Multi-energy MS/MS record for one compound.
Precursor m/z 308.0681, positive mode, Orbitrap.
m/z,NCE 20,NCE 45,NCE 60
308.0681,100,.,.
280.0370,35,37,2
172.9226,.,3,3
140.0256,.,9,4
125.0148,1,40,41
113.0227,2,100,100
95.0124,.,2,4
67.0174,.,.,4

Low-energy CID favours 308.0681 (C15H15ClNO4+), whereas high-energy CID favours 113.0227 (C5H5O3+).
adduct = [M+H]+
formula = C15H14ClNO4
smiles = CCOc1coc(C(=O)NCc2ccccc2Cl)cc1=O
